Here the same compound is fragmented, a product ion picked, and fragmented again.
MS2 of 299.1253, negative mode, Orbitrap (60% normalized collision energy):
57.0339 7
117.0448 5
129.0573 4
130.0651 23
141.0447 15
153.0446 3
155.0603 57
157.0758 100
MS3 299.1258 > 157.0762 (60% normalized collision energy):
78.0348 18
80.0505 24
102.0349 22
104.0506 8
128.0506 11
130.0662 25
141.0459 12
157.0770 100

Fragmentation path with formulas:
C14H15N6O2- -(C4H6N4O2)-> C10H9N2-
1. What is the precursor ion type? [M-H]-
2. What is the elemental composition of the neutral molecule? C14H16N6O2
3. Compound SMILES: CC1=C(C(=O)OC(C)C)C(c2cccnc2)n2nnnc2N1
4. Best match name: isopropyl 5-methyl-7-(3-pyridinyl)-4,7-dihydrotetraazolo[1,5-a]pyrimidine-6-carboxylate
